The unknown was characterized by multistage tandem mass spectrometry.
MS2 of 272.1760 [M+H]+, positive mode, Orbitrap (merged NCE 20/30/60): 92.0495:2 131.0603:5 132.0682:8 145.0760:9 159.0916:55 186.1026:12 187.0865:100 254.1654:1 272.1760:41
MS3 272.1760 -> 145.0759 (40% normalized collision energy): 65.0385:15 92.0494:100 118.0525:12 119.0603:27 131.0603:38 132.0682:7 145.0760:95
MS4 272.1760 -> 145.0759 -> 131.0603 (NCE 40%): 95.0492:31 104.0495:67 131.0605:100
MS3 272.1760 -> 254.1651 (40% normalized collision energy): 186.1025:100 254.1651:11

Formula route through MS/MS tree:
C16H22N3O+ -(C7H13NO)-> C9H9N2+ -(CH2)-> C8H7N2+
C16H22N3O+ -(H2O)-> C16H20N3+
formula: C16H21N3O
smiles: O=C(CCCc1nc2ccccc2[nH]1)NC1CCCC1
